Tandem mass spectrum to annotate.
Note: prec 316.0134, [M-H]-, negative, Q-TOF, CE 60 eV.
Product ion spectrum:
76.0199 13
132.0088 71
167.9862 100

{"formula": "C14H8ClN3O4", "smiles": "O=c1oc2cc(Cl)ccc2n1Cc1nc(-c2ccco2)no1", "name": "6-chloro-3-{[3-(furan-2-yl)-1,2,4-oxadiazol-5-yl]methyl}-2,3-dihydro-1,3-benzoxazol-2-one"}
